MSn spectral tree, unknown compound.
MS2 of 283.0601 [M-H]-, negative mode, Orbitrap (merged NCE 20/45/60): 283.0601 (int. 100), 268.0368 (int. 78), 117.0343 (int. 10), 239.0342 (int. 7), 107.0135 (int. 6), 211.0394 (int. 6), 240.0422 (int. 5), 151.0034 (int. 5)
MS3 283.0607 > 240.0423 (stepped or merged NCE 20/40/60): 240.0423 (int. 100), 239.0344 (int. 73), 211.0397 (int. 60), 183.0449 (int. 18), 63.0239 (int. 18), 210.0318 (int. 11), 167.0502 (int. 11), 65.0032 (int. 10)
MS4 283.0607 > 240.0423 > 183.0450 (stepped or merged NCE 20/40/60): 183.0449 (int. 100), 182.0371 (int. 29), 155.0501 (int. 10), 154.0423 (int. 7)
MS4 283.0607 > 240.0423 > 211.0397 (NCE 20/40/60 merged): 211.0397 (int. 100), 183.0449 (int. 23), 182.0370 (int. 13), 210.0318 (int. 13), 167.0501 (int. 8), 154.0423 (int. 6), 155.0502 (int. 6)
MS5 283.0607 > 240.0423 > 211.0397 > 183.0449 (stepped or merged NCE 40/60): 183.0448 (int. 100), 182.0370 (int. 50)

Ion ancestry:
C16H11O5- -(C2H3O)-> C14H8O4- -(CHO)-> C13H7O3- -(CO)-> C12H7O2-
Chemical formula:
C16H12O5
Which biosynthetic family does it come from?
Shikimates and Phenylpropanoids; Flavonoids
Structure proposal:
COc1cc(O)c2c(=O)cc(-c3ccc(O)cc3)oc2c1
Any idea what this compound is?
Genkwanin
